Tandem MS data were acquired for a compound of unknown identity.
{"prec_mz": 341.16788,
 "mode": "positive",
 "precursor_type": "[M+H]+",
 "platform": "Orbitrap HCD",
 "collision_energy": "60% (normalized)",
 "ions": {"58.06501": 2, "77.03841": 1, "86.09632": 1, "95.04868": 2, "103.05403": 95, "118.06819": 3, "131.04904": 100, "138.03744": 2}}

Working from [M+H]+: M = 341.16788 - 1.0073 = 340.1606 Da.
Accurate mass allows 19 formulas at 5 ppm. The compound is C20H24N2OS (-1.0 ppm, 10 rings plus double bonds).
The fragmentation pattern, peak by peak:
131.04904 C9H7O+, loss of C11H18N2S
103.05403 C8H7+, loss of C12H18N2OS
Pieces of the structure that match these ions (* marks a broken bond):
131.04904 *C(=O)C=Cc1ccccc1
103.05403 *C=Cc1ccccc1
Assigned: Cinanserin / C20H24N2OS / CN(C)CCCSc1ccccc1NC(=O)C=Cc1ccccc1
Which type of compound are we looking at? Cinnamic acid amides
